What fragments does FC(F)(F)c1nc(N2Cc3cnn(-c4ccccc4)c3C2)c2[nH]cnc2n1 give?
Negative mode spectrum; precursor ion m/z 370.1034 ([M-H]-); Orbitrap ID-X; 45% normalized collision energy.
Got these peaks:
Intense (30-100%): m/z 201.027
Moderate (5-30%): m/z 132.031 187.024 [C6H2F3N4-] 202.035 [C6H3F3N5-] 212.019 [C7HF3N5-] 214.035 [C7H3F3N5-] 228.051 [C8H5F3N5-] 251.043 253.046 343.094 [C16H10F3N6-] 370.105 [C17H11F3N7-]
Faint (0-5%): m/z 117.020 186.016 277.046 [C11H4F3N6-] 314.055 368.089
